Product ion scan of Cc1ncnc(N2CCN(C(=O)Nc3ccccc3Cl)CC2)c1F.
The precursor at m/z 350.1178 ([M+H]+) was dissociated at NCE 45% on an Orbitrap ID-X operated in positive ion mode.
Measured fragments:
ions:
- mz: 223.099
  intensity: 9
- mz: 197.120
  intensity: 100
- mz: 181.088
  intensity: 11
- mz: 180.093
  intensity: 5
- mz: 154.077
  intensity: 30
- mz: 137.039
  intensity: 3
- mz: 128.062
  intensity: 6
- mz: 127.066
  intensity: 3
- mz: 113.051
  intensity: 3
- mz: 85.076
  intensity: 3
- mz: 71.060
  intensity: 6
- mz: 70.065
  intensity: 6
